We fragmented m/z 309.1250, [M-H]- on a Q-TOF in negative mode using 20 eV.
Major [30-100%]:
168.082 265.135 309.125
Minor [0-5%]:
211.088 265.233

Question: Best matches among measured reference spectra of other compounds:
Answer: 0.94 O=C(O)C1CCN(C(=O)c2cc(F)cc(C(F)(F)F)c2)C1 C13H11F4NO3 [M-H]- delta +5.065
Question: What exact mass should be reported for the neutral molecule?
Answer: 310.1317
Question: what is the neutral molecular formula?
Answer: C18H18N2O3
Question: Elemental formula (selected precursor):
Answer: C18H17N2O3-
Question: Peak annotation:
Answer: 265.135 C17H17N2O-; 211.088 C13H11N2O-; 168.082 C12H10N-
Question: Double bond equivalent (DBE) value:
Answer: 11
Question: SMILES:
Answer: Cc1ccc(-c2cncc(C(=O)N3CCC(C(=O)O)C3)c2)cc1
